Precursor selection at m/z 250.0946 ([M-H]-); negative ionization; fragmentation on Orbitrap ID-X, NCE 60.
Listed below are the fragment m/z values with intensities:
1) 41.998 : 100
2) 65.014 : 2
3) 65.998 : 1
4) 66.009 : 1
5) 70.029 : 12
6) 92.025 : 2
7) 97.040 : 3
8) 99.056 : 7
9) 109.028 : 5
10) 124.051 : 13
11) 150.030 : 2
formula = C10H13N5O3
diagnostic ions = 41.998 = cyanate
smiles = COc1nccc(NC(=O)N2CCNC(=O)C2)n1
